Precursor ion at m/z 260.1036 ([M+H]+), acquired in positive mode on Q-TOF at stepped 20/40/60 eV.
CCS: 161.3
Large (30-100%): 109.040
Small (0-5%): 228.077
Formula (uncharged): C13H13N3O3. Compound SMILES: O(C)C(=O)c1cccc(NC(=O)c2cc(C)n[nH]2)c1.
